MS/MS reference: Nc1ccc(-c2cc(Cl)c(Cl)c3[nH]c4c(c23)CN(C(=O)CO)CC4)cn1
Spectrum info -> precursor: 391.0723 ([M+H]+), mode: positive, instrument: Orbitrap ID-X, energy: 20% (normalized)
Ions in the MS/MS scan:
316.041 1.00 "C16H12Cl2N3+"
391.073 0.58 "C18H17Cl2N4O2+"
281.072 0.15
91.054 0.06
280.064 0.05 "C16H11ClN3+"
